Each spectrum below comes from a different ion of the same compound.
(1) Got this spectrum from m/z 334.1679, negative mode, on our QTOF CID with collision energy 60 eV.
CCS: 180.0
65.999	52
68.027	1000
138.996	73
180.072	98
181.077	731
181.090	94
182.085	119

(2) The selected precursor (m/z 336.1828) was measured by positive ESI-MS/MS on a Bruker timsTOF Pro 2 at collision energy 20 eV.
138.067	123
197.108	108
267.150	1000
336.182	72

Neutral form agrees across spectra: 335.1752 from 334.1679 as [M-H]-, 335.1755 from 336.1828 as [M+H]+.
Provide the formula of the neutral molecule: C19H21N5O. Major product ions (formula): from the [M+H]+ precursor, 267.150 C17H19N2O+; 197.108 C13H13N2+; 138.067 C6H8N3O+. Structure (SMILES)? c1cccc(N(C)c2ccccc2NC(=O)CCCn2cncn2)c1. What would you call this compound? N-{2-[methyl(phenyl)amino]phenyl}-4-(1H-1,2,4-triazol-1-yl)butanamide.
